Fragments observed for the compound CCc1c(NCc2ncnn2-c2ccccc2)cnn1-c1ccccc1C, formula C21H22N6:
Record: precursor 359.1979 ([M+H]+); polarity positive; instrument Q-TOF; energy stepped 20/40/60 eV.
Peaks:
[214.1343,1.000] "C13H16N3+"|[359.1978,0.684] "C21H23N6+"|[146.0719,0.380] "C8H8N3+"|[146.0964,0.156]|[107.0609,0.154] "C6H7N2+"|[91.0547,0.153] "C7H7+"|[80.0498,0.140] "C5H6N+"|[197.1074,0.113] "C13H13N2+"|[118.0654,0.096]|[185.1037,0.083]|[184.0885,0.075] "C11H10N3+"|[201.1256,0.071] "C12H15N3+"
